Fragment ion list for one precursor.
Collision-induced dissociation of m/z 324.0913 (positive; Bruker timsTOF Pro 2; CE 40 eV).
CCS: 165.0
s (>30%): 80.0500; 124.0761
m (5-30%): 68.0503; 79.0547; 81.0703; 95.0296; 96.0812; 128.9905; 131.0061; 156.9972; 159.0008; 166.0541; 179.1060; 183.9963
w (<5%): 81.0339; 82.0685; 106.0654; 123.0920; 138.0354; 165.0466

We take [M+H]+, so the intact neutral weighs 324.0913 - 1.0073 = 323.0840 Da.
Formula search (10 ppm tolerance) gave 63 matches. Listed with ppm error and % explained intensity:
C10H12F3N5O4 -0.4 ppm, 98%
C15H15ClFN3O2 +1.1 ppm, 98%
C14H15FN3O3P +1.6 ppm, 98%
The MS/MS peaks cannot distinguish C15H15ClFN3O2 from C10H12F3N5O4. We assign C15H15ClFN3O2 (+1.1 ppm error, RDBE 9).
With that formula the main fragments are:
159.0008 C7H5ClFO+, loss of C8H11N3O
128.9905 C6H3ClF+, loss of C9H13N3O2
81.0703 C6H9+, loss of C9H7ClFN3O2
80.0500 C5H6N+, loss of C10H10ClFN2O2
68.0503 C4H6N+, loss of C11H10ClFN2O2
Our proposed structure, Fc1cc(OCc2noc(C3CC4CCC3N4)n2)ccc1Cl, matches the formula C15H15ClFN3O2.
